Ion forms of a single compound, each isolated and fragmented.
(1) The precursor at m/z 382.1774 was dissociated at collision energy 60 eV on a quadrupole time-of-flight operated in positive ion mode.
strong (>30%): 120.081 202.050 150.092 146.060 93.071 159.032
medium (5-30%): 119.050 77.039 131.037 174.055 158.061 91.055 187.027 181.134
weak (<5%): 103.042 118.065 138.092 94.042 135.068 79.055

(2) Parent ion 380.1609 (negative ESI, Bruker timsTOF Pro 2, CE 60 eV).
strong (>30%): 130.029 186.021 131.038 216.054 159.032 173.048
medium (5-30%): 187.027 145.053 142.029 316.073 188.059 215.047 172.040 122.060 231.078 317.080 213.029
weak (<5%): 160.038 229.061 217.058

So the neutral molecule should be 381.1701 from 382.1774 as [M+H]+, 381.1682 from 380.1609 as [M-H]-.
{"formula": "C21H23N3O4", "fragments": "from the [M+H]+ precursor, 202.050 C11H8NO3+, 159.032 C9H5NO2+, 150.092 C9H12NO+, 146.060 C9H8NO+, 120.081 C8H10N+", "smiles": "COc1ccc2c(O)c(C(=O)N(C)Cc3ncc(C)c(OC)c3C)cnc2c1", "name": "4-hydroxy-7-methoxy-N-[(4-methoxy-3,5-dimethylpyridin-2-yl)methyl]-N-methylquinoline-3-carboxamide"}
